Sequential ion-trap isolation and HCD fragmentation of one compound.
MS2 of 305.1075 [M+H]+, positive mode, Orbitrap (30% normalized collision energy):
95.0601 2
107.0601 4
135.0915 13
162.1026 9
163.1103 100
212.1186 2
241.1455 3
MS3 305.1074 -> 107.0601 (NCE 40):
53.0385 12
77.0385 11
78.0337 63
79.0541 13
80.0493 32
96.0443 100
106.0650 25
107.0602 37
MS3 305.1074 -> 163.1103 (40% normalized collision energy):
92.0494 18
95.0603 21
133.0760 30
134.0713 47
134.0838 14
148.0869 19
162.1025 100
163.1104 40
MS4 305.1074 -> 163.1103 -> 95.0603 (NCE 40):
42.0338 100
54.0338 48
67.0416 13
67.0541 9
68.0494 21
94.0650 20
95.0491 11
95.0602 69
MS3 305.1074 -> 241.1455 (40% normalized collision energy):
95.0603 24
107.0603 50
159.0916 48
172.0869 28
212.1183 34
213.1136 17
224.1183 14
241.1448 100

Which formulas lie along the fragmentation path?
C14H17N4O2S+ -(C8H10N2O2S)-> C6H7N2+
C14H17N4O2S+ -(C5H4NO2S)-> C9H13N3+
1. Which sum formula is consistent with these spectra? C14H16N4O2S
2. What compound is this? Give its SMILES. Cn1cc(C2=CCCN(S(=O)(=O)c3ccccn3)C2)cn1
